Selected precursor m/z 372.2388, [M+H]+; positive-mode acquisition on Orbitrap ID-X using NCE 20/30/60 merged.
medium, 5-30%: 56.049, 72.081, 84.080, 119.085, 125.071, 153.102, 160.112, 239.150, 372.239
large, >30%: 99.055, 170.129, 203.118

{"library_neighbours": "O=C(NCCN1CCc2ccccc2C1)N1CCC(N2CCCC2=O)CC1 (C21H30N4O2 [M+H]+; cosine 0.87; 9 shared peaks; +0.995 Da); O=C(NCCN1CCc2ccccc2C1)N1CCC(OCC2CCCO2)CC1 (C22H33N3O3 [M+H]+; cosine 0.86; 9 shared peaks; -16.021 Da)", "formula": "C20H29N5O2", "fragments": "203.118 C12H15N2O+, 170.129 C8H16N3O+, 99.055 C4H7N2O+", "smiles": "O=C(NCCN1CCc2ccccc2C1)N1CCC(N2CCNC2=O)CC1"}
